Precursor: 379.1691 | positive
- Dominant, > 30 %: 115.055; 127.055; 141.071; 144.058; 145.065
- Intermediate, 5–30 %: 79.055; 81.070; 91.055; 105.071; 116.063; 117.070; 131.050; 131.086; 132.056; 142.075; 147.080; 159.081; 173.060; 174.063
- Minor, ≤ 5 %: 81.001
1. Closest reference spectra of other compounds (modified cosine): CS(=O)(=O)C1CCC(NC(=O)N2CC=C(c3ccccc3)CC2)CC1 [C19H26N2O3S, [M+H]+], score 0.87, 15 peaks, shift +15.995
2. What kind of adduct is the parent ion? [M+H]+
3. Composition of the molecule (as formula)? C19H26N2O4S
4. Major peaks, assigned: 145.065 C10H9O+; 144.058 C10H8O+; 141.071 C11H9+; 127.055 C10H7+; 115.055 C9H7+
5. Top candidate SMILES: CS(=O)(=O)C1CCC(NC(=O)N2CC=C(c3ccc(O)cc3)CC2)CC1
6. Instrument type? Bruker timsTOF Pro 2
7. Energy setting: 60 eV
8. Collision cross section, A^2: 198.0
